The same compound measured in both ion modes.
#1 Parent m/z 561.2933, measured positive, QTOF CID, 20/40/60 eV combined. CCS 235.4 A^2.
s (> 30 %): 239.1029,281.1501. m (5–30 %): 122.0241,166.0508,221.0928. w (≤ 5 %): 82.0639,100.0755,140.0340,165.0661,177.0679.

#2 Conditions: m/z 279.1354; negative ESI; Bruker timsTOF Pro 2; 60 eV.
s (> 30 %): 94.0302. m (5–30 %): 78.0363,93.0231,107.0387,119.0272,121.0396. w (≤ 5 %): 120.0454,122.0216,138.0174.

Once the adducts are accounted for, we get 280.1430 from 561.2933 as [2M+H]+, 280.1427 from 279.1354 as [M-H]-.
1. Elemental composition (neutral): C14H20N2O4
2. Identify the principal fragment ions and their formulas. from the [M-H]- precursor, 119.0272 C6H3N2O-; 107.0387 C6H5NO-; 94.0302 C5H4NO-; 93.0231 C5H3NO-; 78.0363 C5H4N-
3. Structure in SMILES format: [nH]1ccc(C(=O)N2CCOC(COC(C)C)C2)cc1=O
